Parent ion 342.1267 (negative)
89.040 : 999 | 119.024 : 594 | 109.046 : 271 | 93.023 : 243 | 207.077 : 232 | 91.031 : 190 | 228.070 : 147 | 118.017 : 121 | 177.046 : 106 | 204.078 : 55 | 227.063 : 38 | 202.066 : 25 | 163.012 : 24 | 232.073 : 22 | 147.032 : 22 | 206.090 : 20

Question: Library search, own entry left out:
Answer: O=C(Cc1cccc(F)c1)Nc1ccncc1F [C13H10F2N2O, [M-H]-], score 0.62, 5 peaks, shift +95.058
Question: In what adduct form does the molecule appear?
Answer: [M-H]-
Question: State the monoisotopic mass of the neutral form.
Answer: 343.1332
Question: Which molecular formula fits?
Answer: C18H18FN3O3
Question: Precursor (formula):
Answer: C18H17FN3O3-
Question: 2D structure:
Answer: Cc1ccc(C(=O)Nc2ccc(C(=O)N3CCOCC3)cn2)cc1F
Question: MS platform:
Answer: Bruker timsTOF Pro 2
Question: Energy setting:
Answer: 60 eV
Question: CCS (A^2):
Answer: 190.3
